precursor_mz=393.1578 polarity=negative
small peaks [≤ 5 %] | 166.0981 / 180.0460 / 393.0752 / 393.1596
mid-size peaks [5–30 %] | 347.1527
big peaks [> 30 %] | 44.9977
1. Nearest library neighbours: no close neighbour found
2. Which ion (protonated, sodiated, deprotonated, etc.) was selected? [M+HCOO]-
3. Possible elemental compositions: C15H23F3N4S (+0.1 ppm), C17H21FN4O3 (-0.5 ppm), C9H25FN6O5S (+1.4 ppm), C13H25F4N2O2P (+1.8 ppm), C12H24N6O4S (+4.7 ppm); 30 CHNOPSFCl formulas within 5 ppm
4. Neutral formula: C17H21FN4O3
5. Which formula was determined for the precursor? C18H22FN4O5-
6. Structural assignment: Cn1cc(C2CN(C(=O)NCc3ccc(CO)c(F)c3)CCO2)cn1
7. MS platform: Orbitrap ID-X
8. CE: 15% (normalized)
